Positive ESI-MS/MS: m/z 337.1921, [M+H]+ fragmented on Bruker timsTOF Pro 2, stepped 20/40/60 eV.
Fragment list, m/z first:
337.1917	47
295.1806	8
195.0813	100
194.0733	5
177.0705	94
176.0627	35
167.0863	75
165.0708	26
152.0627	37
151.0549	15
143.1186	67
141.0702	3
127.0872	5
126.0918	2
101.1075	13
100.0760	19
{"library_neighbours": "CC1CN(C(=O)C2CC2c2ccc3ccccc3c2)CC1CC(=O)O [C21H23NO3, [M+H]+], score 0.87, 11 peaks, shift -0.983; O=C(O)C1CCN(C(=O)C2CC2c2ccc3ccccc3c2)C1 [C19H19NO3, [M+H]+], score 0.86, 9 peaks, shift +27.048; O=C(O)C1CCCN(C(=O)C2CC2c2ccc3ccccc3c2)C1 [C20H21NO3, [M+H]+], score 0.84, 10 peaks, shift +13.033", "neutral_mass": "336.1838", "formula": "C21H24N2O2", "rdbe": "11", "smiles": "CC(=O)N1CCCN(C(=O)C2CC2c2cccc3ccccc23)CC1"}
